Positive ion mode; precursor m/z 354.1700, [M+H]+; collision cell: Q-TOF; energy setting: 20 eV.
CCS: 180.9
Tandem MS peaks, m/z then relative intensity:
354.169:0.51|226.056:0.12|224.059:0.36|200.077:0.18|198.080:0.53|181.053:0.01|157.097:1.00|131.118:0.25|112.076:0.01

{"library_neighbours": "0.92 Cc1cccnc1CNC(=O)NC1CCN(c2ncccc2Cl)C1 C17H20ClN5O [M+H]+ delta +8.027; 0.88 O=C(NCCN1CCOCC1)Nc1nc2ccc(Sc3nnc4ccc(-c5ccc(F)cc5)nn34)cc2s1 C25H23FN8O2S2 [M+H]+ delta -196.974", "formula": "C16H24ClN5O2", "rdbe": "7", "smiles": "CN1CCOC(CNC(=O)NC2CCN(c3ncccc3Cl)C2)C1"}
